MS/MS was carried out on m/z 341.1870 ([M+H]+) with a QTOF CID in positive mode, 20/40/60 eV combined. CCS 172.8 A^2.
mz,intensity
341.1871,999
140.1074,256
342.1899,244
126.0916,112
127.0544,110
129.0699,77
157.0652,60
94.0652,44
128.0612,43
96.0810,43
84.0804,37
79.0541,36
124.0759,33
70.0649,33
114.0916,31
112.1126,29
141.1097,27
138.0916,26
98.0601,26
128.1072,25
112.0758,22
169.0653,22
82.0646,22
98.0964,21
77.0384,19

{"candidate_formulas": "C11H26FN6O3P (+2.7 ppm), C20H24N2O3 (+3.0 ppm), C14H25N6O2P (+6.1 ppm); 41 CHNOPSFCl formulas within 10 ppm", "formula": "C20H24N2O3", "fragments": "157.0652 C11H9O+, 140.1074 C8H14NO+, 129.0699 C10H9+, 127.0544 C10H7+, 126.0916 C7H12NO+, 96.0810 C6H10N+, 94.0652 C6H8N+, 84.0804 C5H10N+", "rdbe": "10", "name": "N-[(4-cyclopropylmorpholin-2-yl)methyl]-2-(naphthalen-2-yloxy)acetamide", "smiles": "O=C(COc1ccc2ccccc2c1)NCC1CN(C2CC2)CCO1"}
